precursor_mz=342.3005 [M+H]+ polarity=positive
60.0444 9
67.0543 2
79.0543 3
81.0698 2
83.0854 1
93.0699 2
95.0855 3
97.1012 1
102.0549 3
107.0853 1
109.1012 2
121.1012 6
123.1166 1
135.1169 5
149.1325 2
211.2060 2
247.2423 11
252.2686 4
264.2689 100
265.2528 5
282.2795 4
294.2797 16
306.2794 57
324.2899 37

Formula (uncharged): C20H39NO3. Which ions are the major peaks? 324.2899 C20H38NO2+, 306.2794 C20H36NO+, 294.2797 C19H36NO+, 264.2689 C18H34N+, 247.2423 C18H31+. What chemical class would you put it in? Lipids and lipid-like molecules > Sphingolipids > Ceramides. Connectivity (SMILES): CCCCCCCCCCCCCC=CC(O)C(CO)NC(C)=O. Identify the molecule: N-acetylsphingosine. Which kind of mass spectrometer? Orbitrap ID-X. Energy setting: 15% (normalized).
